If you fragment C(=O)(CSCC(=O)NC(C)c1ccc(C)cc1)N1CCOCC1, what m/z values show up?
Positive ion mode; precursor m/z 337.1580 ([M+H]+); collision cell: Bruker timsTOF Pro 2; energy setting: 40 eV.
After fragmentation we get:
86.061 3 C4H8NO+
91.055 12 C7H7+
100.076 13 C5H10NO+
103.055 3 C8H7+
117.070 10 C9H9+
119.086 100 C9H11+
174.059 26 C7H12NO2S+
202.054 3 C8H12NO3S+
CCS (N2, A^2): 184.7
